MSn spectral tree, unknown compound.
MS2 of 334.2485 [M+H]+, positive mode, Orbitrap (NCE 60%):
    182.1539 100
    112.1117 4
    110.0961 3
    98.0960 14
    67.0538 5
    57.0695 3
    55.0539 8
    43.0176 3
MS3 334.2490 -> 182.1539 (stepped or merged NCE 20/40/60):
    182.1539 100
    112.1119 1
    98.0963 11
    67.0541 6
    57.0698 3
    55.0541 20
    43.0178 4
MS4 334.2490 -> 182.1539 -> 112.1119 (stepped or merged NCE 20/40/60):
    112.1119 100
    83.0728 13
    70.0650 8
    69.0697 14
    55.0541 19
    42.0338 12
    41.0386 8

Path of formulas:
C19H32N3O2+ -(C8H12N2O)-> C11H20NO+ -(C4H6O)-> C7H14N+
1. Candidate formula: C19H31N3O2
2. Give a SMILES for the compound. CC(C)(C)c1ccc(OCC2CCN(CC3CCOC3)CC2)nn1
